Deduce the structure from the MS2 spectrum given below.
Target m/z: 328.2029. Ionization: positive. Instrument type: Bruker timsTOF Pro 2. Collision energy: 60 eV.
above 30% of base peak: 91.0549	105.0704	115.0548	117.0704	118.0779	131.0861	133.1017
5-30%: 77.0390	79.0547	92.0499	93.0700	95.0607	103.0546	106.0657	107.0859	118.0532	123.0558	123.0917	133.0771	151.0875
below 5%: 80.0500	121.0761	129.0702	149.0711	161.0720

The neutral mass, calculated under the [M+H]+ assumption, is 328.2029 - 1.0073 = 327.1956 Da.
Of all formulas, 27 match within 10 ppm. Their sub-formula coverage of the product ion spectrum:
C12H25N9S +0.8 ppm, 94%
C19H25N3O2 +2.9 ppm, 100%
C12H22FN9O +7.6 ppm, 100%
C14H23F2N7 -8.2 ppm, 94%
Fragment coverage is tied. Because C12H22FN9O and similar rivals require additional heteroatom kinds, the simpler C19H25N3O2 is chosen (+2.9 ppm; RDBE 9).
Annotated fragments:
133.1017 C10H13+, loss of C9H13N3O2
133.0771 C8H9N2+, loss of C11H17NO2
131.0861 C10H11+, loss of C9H15N3O2
123.0558 C6H7N2O+, loss of C13H19NO
118.0779 C9H10+, loss of C10H16N3O2
117.0704 C9H9+, loss of C10H17N3O2
115.0548 C9H7+, loss of C10H19N3O2
105.0704 C8H9+, loss of C11H17N3O2
91.0549 C7H7+, loss of C12H19N3O2; benzyl/tropylium
Which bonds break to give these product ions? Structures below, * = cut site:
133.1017 *C(C)c1cccc(C)c1C
131.0861 *C(C)c1cccc(C)c1C
105.0704 *c1cccc(C)c1C
The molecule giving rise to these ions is Cc1cccc(C(C)NC(=O)c2cn(C)nc2C2CCOC2)c1C (C19H25N3O2).
Stereochemistry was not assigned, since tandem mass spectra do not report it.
